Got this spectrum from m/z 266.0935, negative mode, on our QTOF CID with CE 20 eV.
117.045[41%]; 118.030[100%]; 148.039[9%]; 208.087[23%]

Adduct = [M-H]-
Neutral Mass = 267.1008
Formula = C15H13N3O2
Smiles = N#Cc1ccccc1OCC(=O)NCc1cccnc1
